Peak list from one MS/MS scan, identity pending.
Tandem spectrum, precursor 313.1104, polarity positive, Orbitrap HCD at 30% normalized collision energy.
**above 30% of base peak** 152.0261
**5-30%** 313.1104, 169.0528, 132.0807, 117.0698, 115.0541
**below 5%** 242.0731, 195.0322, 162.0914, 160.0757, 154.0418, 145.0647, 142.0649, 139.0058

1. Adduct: [M+H]+
2. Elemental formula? C18H17ClN2O
3. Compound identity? N'-[(1E)-1-(2-chlorophenyl)ethylidene]-2-phenylcyclopropanecarbohydrazide
4. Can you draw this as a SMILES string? CC(=NNC(=O)C1CC1c1ccccc1)c1ccccc1Cl
